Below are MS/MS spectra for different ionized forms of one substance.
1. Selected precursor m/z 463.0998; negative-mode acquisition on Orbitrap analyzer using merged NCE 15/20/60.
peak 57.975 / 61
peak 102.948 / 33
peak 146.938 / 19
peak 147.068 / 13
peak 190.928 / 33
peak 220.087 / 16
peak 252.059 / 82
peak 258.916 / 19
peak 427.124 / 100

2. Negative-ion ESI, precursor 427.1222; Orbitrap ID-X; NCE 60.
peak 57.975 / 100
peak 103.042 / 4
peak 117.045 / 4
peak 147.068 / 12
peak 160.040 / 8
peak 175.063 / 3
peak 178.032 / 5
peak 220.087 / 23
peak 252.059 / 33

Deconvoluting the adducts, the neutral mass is 428.1304 from 463.0998 as [M+Cl]-; 428.1295 from 427.1222 as [M-H]-.
FORMULA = C24H20N4O2S
FRAGMENTS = from the [M-H]- precursor, 252.059 C14H10N3S-; 220.087 C14H10N3-; 178.032 C9H8NOS-; 160.040 C9H6NO2-; 103.042 C7H5N-
SMILES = n1nc(SCC(=O)c2ccc(NC(C)=O)cc2)n(-c2ccccc2)c1-c1ccccc1
